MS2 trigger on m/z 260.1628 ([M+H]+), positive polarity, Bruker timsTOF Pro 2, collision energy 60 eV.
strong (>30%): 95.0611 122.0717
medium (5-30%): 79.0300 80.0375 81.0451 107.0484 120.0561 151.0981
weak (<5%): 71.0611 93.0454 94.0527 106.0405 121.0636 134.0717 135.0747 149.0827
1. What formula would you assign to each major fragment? 122.0717 C6H8N3+, 95.0611 C5H7N2+, 80.0375 C4H4N2+
2. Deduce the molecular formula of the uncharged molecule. C12H17N7
3. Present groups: aniline nitrogen, pyrimidine
4. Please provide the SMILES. Cc1nc2n(n1)CCN(c1ccnc(N(C)C)n1)C2
